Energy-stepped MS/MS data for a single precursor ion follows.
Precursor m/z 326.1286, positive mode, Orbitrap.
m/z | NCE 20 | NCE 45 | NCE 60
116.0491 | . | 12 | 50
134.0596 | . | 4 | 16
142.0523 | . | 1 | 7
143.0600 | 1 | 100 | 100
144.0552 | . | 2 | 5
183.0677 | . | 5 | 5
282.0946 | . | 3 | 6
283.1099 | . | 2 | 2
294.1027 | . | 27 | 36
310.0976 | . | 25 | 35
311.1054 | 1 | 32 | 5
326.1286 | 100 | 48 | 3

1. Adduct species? [M+H]+
2. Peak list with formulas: 311.1054 C20H13N3O+, 310.0976 C20H12N3O+, 294.1027 C20H12N3+
3. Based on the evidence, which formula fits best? C21H15N3O
4. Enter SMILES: COc1ccc2ccccc2c1-c1nnc2ccc3ccccc3n12
